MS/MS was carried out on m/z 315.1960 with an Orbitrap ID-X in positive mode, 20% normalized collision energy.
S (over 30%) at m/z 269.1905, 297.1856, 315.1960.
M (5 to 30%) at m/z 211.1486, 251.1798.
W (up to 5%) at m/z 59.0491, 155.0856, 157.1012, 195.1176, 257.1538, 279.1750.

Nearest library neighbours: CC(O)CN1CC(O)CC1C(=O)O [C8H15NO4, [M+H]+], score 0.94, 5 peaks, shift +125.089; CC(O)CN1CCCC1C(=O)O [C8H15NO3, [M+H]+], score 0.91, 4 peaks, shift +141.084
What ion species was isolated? [M+H-H2O]+
What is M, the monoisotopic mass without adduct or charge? 332.1988
Molecular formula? C20H28O4
Rings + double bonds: 7
